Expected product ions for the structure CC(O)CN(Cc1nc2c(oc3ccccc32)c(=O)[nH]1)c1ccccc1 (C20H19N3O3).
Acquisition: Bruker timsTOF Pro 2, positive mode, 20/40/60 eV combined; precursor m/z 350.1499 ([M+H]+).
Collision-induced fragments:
- Intense (30-100%): 106.0654 [C7H8N+], 164.1078 [C10H14NO+], 350.1507 [C20H20N3O3+]
- Moderate (5-30%): 132.0813 [C9H10N+], 146.0971 [C10H12N+], 169.0404 [C10H5N2O+], 199.0509 [C11H7N2O2+], 332.1398 [C20H18N3O2+]
